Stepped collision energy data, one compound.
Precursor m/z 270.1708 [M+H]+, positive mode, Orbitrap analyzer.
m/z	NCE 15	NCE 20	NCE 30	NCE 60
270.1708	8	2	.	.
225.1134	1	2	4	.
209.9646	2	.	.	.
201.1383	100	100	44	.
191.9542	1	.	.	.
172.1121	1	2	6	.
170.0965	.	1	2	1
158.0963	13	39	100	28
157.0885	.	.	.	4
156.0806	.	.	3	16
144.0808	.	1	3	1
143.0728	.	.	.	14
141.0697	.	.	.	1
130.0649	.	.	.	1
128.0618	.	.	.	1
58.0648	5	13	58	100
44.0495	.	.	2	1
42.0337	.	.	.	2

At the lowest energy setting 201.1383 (C13H17N2+) is the base peak; at the highest, 58.0648 (C3H8N+) is.
- Product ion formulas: 201.1383 C13H17N2+, 158.0963 C11H12N+, 156.0806 C11H10N+, 143.0728 C10H9N+, 58.0648 C3H8N+
- Molecular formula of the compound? C15H19N5
- Molecular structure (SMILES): CN(C)CCc1c[nH]c2ccc(Cn3cncn3)cc12
- Which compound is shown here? rizatriptan
